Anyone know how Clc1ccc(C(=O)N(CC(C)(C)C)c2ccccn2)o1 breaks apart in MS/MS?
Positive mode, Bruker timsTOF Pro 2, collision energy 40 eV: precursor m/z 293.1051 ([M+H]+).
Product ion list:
[223.0268:3](C10H8ClN2O2+)  [205.0168:24](C10H6ClN2O+)  [187.0506:99](C10H7N2O2+)  [159.0557:49](C9H7N2O+)  [131.0609:20]  [128.9741:68](C5H2ClO2+)  [127.9905:3](C5H3ClNO+)  [121.0399:100](C6H5N2O+)  [96.0447:4]  [78.0344:65](C5H4N+)  [72.9846:4](C3H2Cl+)  [71.0862:3](C5H11+)
